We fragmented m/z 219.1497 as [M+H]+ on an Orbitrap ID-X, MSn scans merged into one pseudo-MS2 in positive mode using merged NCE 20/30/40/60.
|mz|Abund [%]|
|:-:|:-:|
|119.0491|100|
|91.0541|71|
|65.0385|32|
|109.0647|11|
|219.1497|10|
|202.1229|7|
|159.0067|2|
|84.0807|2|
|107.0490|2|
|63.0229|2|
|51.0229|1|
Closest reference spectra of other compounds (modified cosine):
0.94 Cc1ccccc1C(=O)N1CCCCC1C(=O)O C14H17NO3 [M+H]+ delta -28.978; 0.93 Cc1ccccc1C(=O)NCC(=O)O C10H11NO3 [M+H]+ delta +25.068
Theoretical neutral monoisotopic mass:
218.1419
Which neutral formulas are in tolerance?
C13H18N2O (+2.3 ppm), C10H19FN2O2 (-2.9 ppm)
Formula:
C13H18N2O
Key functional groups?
amide, primary amine, benzene ring, piperidine
Can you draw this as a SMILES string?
Cc1ccccc1C(=O)N1CCC(N)CC1
What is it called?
1-(2-METHYLBENZOYL)PIPERIDIN-4-AMINE
